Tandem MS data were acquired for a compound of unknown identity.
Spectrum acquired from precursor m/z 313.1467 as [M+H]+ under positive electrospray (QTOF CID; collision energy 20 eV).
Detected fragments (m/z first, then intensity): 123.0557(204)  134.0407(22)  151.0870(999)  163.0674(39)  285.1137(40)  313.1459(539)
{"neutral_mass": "312.1386", "precursor_ion": "C17H18FN4O+", "fragments": "285.1137 C15H14FN4O+, 163.0674 C9H8FN2+, 151.0870 C8H11N2O+, 123.0557 C6H7N2O+", "neutral_losses": "C2H4 (ethylene) to 285.1137", "formula": "C17H17FN4O", "rdbe": "11", "groups": "tertiary amine, nitrile, benzene ring, pyrimidine, aryl fluoride", "smiles": "CCOc1ncnc2c1CN(Cc1ccc(C#N)cc1F)CC2"}
